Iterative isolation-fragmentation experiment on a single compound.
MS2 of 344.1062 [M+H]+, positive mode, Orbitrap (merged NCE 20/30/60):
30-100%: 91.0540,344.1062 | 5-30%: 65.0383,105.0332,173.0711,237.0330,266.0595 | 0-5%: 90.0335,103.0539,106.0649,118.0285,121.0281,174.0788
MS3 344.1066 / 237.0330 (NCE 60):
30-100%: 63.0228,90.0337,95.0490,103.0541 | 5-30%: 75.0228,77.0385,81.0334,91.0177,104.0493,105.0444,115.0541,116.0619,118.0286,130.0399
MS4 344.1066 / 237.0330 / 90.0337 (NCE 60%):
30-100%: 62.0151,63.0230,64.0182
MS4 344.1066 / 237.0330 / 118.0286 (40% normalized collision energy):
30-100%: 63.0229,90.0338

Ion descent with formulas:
C17H18N3O3S+, minus C7H9N gives C10H9N2O3S+
FORMULA	C17H17N3O3S
SMILES	CCc1nnc(-c2cccc(S(=O)(=O)NCc3ccccc3)c2)o1
